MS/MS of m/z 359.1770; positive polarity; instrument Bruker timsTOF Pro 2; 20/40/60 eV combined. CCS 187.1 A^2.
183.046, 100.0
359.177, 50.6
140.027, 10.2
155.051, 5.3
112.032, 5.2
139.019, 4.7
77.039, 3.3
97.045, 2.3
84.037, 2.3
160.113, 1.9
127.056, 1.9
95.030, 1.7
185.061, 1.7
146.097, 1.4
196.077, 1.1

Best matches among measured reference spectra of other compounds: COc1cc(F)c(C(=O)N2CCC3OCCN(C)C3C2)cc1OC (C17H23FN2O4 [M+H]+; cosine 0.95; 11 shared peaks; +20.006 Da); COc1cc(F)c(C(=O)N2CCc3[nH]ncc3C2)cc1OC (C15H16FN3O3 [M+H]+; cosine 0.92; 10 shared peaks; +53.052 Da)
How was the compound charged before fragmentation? [M+H]+
Calc. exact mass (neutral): 358.1693
Possible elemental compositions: C20H23FN2O3 (+1.3 ppm), C11H28FN6O2PS (-5.3 ppm), C28H22 (-6.8 ppm), C14H32Cl2N4S (-7.7 ppm); 65 CHNOPSFCl formulas within 10 ppm
Molecular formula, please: C20H23FN2O3
Key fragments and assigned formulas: 183.046 C9H8FO3+; 155.051 C8H8FO2+; 140.027 C7H5FO2+
Which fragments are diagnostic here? 77.039 = phenyl
Tentative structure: COc1cc(F)c(C(=O)NCC2Cc3ccccc3N(C)C2)cc1OC
